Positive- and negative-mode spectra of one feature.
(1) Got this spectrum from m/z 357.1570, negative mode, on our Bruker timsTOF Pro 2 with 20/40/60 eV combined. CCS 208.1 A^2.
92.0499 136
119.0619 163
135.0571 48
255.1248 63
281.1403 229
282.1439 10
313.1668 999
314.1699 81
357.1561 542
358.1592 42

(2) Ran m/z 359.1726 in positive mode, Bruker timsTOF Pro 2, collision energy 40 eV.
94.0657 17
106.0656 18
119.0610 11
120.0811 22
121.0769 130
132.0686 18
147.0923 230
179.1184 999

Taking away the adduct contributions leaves 358.1643 from 357.1570 as [M-H]-; 358.1653 from 359.1726 as [M+H]+.
Formula	C18H22N4O4
Fragments	from the [M-H]- precursor, 313.1668 C17H21N4O2-, 281.1403 C16H17N4O-, 255.1248 C14H15N4O-, 119.0619 C7H7N2-, 92.0499 C6H6N-
Smiles	COCCn1cc2c(n1)C(NC(=O)c1ccc(C(=O)O)c(C)n1)CCC2
